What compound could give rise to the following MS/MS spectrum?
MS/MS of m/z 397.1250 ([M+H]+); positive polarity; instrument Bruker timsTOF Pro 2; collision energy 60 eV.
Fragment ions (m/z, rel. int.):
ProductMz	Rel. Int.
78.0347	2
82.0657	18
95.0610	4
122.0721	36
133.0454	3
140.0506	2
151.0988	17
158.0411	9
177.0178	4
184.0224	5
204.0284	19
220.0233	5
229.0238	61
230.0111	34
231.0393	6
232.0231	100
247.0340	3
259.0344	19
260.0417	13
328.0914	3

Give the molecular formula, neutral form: C19H17FN6OS. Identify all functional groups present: tertiary amine; benzene ring; pyrrolidine; thiophene; pyrimidine; aryl fluoride. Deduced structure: O=c1[nH]c(CN2CCCC2c2ncn[nH]2)nc2cc(-c3ccc(F)cc3)sc12.
